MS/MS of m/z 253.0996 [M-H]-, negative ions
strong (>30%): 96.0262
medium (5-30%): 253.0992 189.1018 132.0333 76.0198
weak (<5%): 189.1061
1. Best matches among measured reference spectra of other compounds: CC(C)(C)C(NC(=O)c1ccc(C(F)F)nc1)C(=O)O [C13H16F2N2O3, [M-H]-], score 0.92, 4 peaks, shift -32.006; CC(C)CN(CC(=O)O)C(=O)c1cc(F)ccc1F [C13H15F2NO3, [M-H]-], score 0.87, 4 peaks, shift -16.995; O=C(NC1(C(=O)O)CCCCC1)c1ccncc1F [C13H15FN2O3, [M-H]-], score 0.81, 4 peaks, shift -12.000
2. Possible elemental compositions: C12H15FN2O3 (+0.8 ppm), C9H16F2N2O4 (-3.7 ppm), C10H15ClN6 (+8.7 ppm); 19 CHNOPSFCl formulas within 10 ppm
3. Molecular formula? C12H15FN2O3
4. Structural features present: carboxylic acid, amide, pyridine, aryl fluoride
5. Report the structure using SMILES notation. C(=O)(NC(C(=O)O)C(C)CC)c1ccncc1F
6. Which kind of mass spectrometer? Bruker timsTOF Pro 2
7. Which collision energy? stepped 20/40/60 eV
8. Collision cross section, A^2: 158.5
